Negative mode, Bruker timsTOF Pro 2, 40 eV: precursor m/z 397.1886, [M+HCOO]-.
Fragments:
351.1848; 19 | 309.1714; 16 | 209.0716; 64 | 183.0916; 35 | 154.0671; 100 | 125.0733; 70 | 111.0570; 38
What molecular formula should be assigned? C20H24N4O2. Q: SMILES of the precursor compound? CC(=O)N1CCC(NC(=O)NCc2cccc(-c3cccnc3)c2)CC1.
